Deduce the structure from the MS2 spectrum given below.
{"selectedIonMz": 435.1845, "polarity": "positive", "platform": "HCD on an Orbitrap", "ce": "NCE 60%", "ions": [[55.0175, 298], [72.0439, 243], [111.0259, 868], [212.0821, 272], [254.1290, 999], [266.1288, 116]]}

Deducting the [M+H]+ adduct from the precursor gives 435.1845 - 1.0073 = 434.1772 Da.
93 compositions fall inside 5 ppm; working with C24H26N4O2S (-1.0 ppm; RDBE 14).
Fragment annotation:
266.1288 C16H16N3O+, loss of C8H11NOS
254.1290 C15H16N3O+, loss of C9H11NOS
212.0821 C12H10N3O+, loss of C12H17NOS
111.0259 C6H7S+, loss of C18H20N4O2
72.0439 C3H6NO+, loss of C21H21N3OS
55.0175 C3H3O+, loss of C21H24N4OS
Fragments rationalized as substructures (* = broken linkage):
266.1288 *Cn1ccn2nc(-c3ccc(C(C)C)cc3)cc2c1=O
254.1290 *n1ccn2nc(-c3ccc(C(C)C)cc3)cc2c1=O
212.0821 *c1ccc(-c2cc3c(=O)n(*)ccn3n2)cc1
111.0259 *CCc1cccs1
Everything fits CC(C)c1ccc(-c2cc3c(=O)n(CCC(=O)NCCc4cccs4)ccn3n2)cc1, a C24H26N4O2S molecule.
